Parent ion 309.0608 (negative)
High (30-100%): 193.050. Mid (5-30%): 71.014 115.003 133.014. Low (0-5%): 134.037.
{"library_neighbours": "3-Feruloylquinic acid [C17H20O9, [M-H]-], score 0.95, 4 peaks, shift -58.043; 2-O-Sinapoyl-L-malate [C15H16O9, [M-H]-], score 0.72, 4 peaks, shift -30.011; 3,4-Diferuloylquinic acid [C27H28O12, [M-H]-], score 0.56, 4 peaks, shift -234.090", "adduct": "[M-H]-", "formula": "C14H14O8", "class": "Phenylpropanoids and polyketides > Cinnamic acids and derivatives > Hydroxycinnamic acids and derivatives", "np_class": "Shikimates and Phenylpropanoids > Phenylpropanoids (C6-C3)", "groups": "carboxylic acid; ester; phenol; methoxy; benzene ring", "smiles": "OC(=O)C(CC(=O)O)OC(=O)C=Cc1ccc(O)c(OC)c1", "name": "feruloyl malate", "reported_from": "Vicia faba, Raphanus sativus and 2 more", "instrument": "Orbitrap ID-X", "collision_energy": "15% (normalized)"}
